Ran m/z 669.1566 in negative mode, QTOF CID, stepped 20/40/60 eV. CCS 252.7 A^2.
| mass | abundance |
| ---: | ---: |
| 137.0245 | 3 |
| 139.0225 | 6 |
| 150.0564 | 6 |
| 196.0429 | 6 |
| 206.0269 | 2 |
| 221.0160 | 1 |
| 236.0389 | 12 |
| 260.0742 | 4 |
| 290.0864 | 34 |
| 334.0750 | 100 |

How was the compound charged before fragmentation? [2M-H]-
Based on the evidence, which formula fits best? C16H17NO5S
What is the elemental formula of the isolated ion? C32H33N2O10S2-
What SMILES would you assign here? Cc1oc(CN(C)C(=O)c2cc3c(s2)CCOC3)cc1C(=O)O
